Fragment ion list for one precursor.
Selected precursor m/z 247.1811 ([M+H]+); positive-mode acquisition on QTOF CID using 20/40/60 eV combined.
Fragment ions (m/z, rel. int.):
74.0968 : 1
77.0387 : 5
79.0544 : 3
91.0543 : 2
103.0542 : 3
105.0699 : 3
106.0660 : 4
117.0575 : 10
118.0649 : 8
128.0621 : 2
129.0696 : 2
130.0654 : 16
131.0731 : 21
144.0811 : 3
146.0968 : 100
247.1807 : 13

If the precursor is [M+H]+, then M = 247.1811 - 1.0073 = 246.1738 Da.
Within 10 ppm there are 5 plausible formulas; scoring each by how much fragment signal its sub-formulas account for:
C12H23FN2O2 -2.2 ppm, 3%
C15H22N2O +2.5 ppm, 98%
C13H27O2P -4.2 ppm, 0%
C14H27ClO -5.0 ppm, 0%
C8H19FN8 +8.7 ppm, 87%
Going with C15H22N2O here - most fragments fit it, +2.5 ppm off, RDBE 6.
Proposed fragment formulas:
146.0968 C10H12N+, loss of C5H11NO
131.0731 C9H9N+, loss of C6H14NO
130.0654 C9H8N+, loss of C6H15NO
118.0649 C8H8N+, loss of C7H15NO
117.0575 C8H7N+, loss of C7H16NO
106.0660 C7H8N+, loss of C8H15NO
77.0387 C6H5+, loss of C9H18N2O; phenyl
Putative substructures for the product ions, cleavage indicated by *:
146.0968 *C1CC(C)Nc2ccccc21
131.0731 *C1CC(*)c2ccccc2N1
130.0654 *C1CC(*)c2ccccc2N1
118.0649 *c1ccccc1NC(*)C
Record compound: N-(butan-2-yl)-2-methyl-1,2,3,4-tetrahydroquinoline-4-carboxamide [C15H22N2O] CCC(C)NC(=O)C1CC(C)Nc2ccccc21
